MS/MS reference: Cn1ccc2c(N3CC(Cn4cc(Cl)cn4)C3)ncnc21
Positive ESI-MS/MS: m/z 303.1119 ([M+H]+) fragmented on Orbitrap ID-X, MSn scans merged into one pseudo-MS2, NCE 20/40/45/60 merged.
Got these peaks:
Intense [above 30% of base peak]: 161.0822, 201.1135, 303.1121 | Moderate [5-30%]: 78.0337, 105.0447, 132.0556, 155.0370 | Faint [below 5%]: 51.0229, 64.0181, 70.0650, 115.0057, 150.0661, 185.0822, 186.0901
